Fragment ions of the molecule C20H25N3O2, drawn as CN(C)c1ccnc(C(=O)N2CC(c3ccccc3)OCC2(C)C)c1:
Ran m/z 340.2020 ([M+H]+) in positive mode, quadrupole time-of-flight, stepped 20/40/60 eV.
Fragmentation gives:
94.066 56; 106.054 94; 121.077 967; 139.088 47; 212.132 58; 250.135 134; 268.146 1000; 340.204 852
CCS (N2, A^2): 181.1
